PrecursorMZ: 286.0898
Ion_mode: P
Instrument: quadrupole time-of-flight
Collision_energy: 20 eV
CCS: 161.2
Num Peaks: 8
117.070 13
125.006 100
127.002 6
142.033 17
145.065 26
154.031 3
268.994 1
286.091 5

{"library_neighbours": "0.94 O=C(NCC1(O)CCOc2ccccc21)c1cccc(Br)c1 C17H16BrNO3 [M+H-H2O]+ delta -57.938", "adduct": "[M+H-H2O]+", "neutral_mass": "303.0929", "formula": "C16H17NO3S", "precursor_ion": "C16H16NO2S+", "fragments": "145.065 C10H9O+; 142.033 C6H8NOS+; 125.006 C6H5OS+", "groups": "carboxylic acid, amide, benzene ring, thiophene", "smiles": "Cc1ccc(C(=O)NCC(Cc2ccccc2)C(=O)O)s1"}
